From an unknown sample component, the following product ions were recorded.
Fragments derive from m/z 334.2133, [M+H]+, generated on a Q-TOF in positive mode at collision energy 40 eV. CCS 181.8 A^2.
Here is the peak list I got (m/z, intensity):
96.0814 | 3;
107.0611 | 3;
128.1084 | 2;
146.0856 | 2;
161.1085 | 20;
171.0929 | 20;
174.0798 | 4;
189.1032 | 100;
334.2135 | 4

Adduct [M+H]+ -> M = 334.2133 - 1.0073 = 333.2060 Da
18 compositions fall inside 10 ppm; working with C18H27N3O3 (+2.3 ppm; RDBE 7).
Fragment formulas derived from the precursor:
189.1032 C11H13N2O+, loss of C7H15NO2
174.0798 C10H10N2O+, loss of C8H18NO2
171.0929 C11H11N2+, loss of C7H17NO3
161.1085 C10H13N2+, loss of C8H15NO3
96.0814 C6H10N+, loss of C12H18N2O3
Fragment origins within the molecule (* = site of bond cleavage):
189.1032 *C(=O)C1CN(c2ccccn2)CC1C
174.0798 *C(=O)C1CN(c2ccccn2)CC1*
161.1085 *C1CN(c2ccccn2)CC1C
Output: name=4-(methoxymethyl)-1-[(3S,4S)-4-methyl-1-(pyridin-2-yl)pyrrolidine-3-carbonyl]piperidin-4-ol; formula=C18H27N3O3; smiles=COCC1(O)CCN(C(=O)C2CN(c3ccccn3)CC2C)CC1
Caveat: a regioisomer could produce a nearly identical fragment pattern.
